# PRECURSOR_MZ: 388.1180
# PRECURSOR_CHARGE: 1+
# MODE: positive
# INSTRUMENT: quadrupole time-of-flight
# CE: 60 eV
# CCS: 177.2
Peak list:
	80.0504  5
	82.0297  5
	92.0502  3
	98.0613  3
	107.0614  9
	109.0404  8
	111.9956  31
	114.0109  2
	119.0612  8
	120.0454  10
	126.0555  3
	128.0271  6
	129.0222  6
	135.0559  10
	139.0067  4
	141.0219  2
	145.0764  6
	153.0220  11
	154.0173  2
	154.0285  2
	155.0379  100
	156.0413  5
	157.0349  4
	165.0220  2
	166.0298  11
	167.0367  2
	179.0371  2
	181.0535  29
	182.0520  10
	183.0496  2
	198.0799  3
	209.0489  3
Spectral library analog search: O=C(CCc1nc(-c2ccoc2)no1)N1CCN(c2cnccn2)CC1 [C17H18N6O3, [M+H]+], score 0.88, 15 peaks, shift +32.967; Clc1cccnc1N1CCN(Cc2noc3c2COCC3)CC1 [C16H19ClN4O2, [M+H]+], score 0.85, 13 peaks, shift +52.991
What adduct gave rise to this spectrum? [M+H]+
Empirical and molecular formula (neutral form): C18H18ClN5O3
Number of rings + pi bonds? 12
Which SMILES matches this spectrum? o1nc(-c2ccoc2)nc1CCC(=O)N1CCN(c2ncccc2Cl)CC1
